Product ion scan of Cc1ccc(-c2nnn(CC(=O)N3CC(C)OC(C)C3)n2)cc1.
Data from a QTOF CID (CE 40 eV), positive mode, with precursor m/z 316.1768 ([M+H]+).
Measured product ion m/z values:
70.065, 12%
71.073, 4%
84.081, 3%
85.089, 3%
86.060, 4%
86.097, 2%
94.066, 2%
96.081, 8%
98.097, 2%
110.097, 15%
114.092, 18%
118.067, 3%
128.108, 100%
CCS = 183.9
